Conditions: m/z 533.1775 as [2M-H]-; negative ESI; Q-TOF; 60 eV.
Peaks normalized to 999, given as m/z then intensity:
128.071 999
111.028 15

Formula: C13H17NO3S
Precursor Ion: C26H33N2O6S2-
Groups: carboxylic acid; amide; pyrrolidine; thiophene
Smiles: Cc1ccc(CC(=O)N2CCC(C)(C(=O)O)C2)s1
